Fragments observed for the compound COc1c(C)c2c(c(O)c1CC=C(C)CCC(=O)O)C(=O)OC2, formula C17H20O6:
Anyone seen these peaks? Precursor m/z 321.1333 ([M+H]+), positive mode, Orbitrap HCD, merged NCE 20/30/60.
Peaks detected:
321.134	14	C17H21O6+
275.128	14	C16H19O4+
207.065	100	C11H11O4+
177.054	29	C10H9O3+
159.044	32	C10H7O2+
103.054	13	C8H7+
91.054	11	C7H7+
